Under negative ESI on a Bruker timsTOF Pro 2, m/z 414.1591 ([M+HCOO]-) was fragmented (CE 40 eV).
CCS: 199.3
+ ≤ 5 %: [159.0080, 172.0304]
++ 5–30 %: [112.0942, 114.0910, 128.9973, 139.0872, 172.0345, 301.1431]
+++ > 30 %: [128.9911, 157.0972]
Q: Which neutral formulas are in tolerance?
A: C11H27N7O3S2 (-2.1 ppm), C19H20FN5O2 (+2.2 ppm), C18H25ClFN3O2 (-2.8 ppm); 61 CHNOPSFCl formulas within 10 ppm
Q: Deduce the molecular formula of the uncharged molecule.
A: C18H25ClFN3O2
Q: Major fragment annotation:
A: 157.0972 C7H13N2O2-; 139.0872 C7H11N2O-; 128.9911 C6H3ClF-; 114.0910 C6H12NO-
Q: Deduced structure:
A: CN1CCC(NC(=O)NCC2CCC(O)C2)C1c1ccc(Cl)c(F)c1
Q: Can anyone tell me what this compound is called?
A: 3-[2-(4-chloro-3-fluorophenyl)-1-methylpyrrolidin-3-yl]-1-[(3-hydroxycyclopentyl)methyl]urea
